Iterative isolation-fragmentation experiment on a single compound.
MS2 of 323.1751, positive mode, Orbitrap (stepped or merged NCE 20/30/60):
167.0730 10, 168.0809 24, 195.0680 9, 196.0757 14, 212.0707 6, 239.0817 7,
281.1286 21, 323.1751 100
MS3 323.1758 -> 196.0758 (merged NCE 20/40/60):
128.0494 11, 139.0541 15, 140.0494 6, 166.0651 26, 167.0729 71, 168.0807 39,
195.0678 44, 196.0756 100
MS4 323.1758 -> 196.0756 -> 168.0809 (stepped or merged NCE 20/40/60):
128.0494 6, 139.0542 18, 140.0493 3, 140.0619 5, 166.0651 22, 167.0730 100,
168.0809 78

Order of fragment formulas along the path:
C20H23N2O2+ -(C7H13NO)-> C13H10NO+ -(CO)-> C12H10N+
- Ion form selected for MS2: [M+H]+
- Empirical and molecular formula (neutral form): C20H22N2O2
- What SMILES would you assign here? CCCCCCNC(=O)c1cc(-c2ccco2)nc2ccccc12
- Name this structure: 2-(furan-2-yl)-N-hexylquinoline-4-carboxamide
